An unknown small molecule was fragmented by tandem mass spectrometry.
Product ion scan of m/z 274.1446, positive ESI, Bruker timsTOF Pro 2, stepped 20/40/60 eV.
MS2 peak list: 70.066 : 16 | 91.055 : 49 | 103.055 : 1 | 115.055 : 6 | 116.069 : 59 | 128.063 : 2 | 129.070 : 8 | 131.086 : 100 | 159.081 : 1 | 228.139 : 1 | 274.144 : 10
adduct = [M+H]+
formula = C16H19NO3
smiles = O=C(O)C1CCCN1C(=O)C1CCc2ccccc2C1
